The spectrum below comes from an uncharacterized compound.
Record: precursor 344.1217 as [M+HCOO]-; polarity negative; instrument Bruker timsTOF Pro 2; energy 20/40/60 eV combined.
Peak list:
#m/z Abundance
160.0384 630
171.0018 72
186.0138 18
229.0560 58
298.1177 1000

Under [M+HCOO]-, neutral M equals 344.1217 - 44.9982 = 299.1235 Da.
33 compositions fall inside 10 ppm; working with C14H16F3N3O (-3.5 ppm; RDBE 7).
So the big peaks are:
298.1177 C14H15F3N3O-, loss of formic acid from the adduct (CH2O2)
160.0384 C7H5F3N-, loss of C8H12N2O3
Likely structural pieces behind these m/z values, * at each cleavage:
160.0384 *Cc1cccc(C(F)(F)F)n1
We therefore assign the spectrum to NC1CC12CC(NC(=O)Cc1cccc(C(F)(F)F)n1)C2, a compound of formula C14H16F3N3O.
